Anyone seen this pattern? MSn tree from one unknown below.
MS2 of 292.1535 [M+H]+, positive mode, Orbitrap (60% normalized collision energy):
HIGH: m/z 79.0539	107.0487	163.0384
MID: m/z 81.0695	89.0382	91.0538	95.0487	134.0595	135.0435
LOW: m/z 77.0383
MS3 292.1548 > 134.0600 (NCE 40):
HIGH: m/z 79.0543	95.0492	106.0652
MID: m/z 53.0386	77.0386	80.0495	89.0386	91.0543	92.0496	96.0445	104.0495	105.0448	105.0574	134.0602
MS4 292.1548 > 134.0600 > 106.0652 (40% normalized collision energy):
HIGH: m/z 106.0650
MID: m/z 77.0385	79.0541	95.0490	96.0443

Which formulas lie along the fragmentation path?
C16H22NO4+ -(C8H14O3)-> C8H8NO+ -(CO)-> C7H8N+
{"formula": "C16H21NO4", "smiles": "COC1CCCCC1NC(=O)c1cccc(CC(=O)O)c1"}
